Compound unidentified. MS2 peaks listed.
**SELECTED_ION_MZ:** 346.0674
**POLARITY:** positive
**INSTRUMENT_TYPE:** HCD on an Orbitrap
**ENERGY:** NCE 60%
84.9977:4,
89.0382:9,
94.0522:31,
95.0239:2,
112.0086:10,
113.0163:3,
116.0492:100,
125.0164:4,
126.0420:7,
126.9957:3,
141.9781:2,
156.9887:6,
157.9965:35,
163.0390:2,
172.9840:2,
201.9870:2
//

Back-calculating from [M+H]+, 346.0674 - 1.0073 yields a neutral mass of 345.0601 Da.
52 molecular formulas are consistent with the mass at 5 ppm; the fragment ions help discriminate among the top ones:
C16H15N3O2S2 -1.3 ppm, 98%
C9H12FN9OS2 +3.2 ppm, 96%
C9H12F4N5O3P -3.7 ppm, 98%
Rather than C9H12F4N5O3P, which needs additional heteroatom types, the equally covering C16H15N3O2S2 is selected (-1.3 ppm, RDBE 11).
Going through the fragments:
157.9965 C5H6N2S2+, loss of C11H10NO2
156.9887 C5H5N2S2+, loss of C11H11NO2
125.0164 C5H5N2S+, loss of C11H11NO2S
116.0492 C8H6N+, loss of C8H10N2O2S2
89.0382 C7H5+, loss of C9H11N3O2S2
Which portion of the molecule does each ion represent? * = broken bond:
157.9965 *Sc1nc(SC)ncc1*
156.9887 *Sc1nc(SC)ncc1*
125.0164 *c1cnc(SC)nc1*
116.0492 *Cc1ccc(C#N)cc1
We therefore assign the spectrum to CCOC(=O)c1cnc(SC)nc1SCc1ccc(C#N)cc1, a compound of formula C16H15N3O2S2.
